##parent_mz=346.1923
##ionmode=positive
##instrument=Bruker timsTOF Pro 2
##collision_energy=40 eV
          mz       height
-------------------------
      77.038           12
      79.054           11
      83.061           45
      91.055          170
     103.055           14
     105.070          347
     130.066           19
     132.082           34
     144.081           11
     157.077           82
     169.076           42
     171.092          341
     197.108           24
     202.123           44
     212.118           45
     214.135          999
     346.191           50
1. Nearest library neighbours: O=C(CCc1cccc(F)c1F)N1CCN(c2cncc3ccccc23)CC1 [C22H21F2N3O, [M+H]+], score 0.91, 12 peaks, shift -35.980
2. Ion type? [M+H]+
3. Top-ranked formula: C22H23N3O
4. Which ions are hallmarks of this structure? 91.055 = benzyl/tropylium
5. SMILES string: O=C(CCc1ccccc1)N1CCN(c2cncc3ccccc23)CC1
